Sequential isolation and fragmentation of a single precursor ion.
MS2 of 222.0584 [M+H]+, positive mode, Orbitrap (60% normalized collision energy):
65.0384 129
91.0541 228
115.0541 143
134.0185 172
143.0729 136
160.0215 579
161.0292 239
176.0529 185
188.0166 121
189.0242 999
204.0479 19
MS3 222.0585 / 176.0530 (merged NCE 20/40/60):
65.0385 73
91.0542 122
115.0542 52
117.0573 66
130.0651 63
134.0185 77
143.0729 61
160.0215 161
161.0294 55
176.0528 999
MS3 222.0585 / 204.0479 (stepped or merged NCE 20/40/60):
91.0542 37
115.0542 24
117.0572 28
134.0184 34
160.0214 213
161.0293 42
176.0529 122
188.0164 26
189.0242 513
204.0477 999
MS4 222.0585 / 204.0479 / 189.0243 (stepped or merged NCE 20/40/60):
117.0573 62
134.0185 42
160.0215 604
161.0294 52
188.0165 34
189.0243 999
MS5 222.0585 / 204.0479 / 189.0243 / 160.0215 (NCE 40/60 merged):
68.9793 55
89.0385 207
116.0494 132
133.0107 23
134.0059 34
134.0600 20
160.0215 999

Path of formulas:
C11H12NO2S+, minus CH2O2 gives C10H10NS+
C11H12NO2S+, minus H2O gives C11H10NOS+, minus CH3 gives C10H7NOS+, minus CHO gives C9H6NS+
formula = C11H11NO2S
smiles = Cc1ccc(C)n1-c1ccsc1C(=O)O
